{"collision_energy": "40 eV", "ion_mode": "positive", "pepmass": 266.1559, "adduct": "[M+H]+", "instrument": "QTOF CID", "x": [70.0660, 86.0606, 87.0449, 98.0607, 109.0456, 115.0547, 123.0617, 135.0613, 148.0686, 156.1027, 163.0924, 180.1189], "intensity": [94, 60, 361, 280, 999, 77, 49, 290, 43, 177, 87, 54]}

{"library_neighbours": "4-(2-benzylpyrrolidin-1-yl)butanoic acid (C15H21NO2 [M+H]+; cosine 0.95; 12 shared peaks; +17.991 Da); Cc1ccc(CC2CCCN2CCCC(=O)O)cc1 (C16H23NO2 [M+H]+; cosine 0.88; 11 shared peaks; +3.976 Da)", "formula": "C15H20FNO2", "fragments": "135.0613 C9H8F+, 109.0456 C7H6F+, 87.0449 C4H7O2+", "groups": "carboxylic acid; tertiary amine; benzene ring; pyrrolidine; aryl fluoride", "name": "4-{2-[(3-fluorophenyl)methyl]pyrrolidin-1-yl}butanoic acid", "smiles": "O=C(O)CCCN1CCCC1Cc1cccc(F)c1"}
